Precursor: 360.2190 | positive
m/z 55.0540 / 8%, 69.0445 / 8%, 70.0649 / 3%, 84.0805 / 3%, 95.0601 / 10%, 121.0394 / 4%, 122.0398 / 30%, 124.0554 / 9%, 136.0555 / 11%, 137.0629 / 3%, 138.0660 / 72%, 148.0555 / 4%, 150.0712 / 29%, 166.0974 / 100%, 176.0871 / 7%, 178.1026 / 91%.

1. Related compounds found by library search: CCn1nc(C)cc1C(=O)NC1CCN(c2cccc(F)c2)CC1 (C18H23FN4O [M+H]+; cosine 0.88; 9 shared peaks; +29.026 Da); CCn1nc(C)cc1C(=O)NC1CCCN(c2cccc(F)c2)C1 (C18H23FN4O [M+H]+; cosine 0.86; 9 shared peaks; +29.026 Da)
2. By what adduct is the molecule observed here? [M+H]+
3. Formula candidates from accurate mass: C19H26FN5O (-1.2 ppm), C22H25N5 (+2.0 ppm), C10H29N7O7 (-3.1 ppm); 15 CHNOPSFCl formulas within 5 ppm
4. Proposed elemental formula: C19H26FN5O
5. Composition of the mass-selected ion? C19H27FN5O+
6. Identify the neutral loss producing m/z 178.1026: C8H14N4O
7. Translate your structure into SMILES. CCn1nc(C)c(NC(=O)NC2CCCN(c3ccccc3F)C2)c1C
8. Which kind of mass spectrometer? Orbitrap ID-X
9. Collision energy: NCE 60
